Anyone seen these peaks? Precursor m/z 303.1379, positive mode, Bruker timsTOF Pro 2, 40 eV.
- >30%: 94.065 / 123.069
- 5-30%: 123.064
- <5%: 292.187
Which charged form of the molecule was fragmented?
[M+NH4]+
Neutral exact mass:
285.1035
Can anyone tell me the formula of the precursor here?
C13H23N2O4S+
Exercise: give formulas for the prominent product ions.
123.069 C7H9NO+, 94.065 C6H8N+
Give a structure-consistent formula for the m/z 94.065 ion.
C6H8N+
Loss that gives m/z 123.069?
C6H14NO3S
Provide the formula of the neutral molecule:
C13H19NO4S
Unsaturation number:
5
Substructures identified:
methoxy; aniline nitrogen; sulfonamide; benzene ring
Annotation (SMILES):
COc1cccc(NS(=O)(=O)CC2CCCCO2)c1
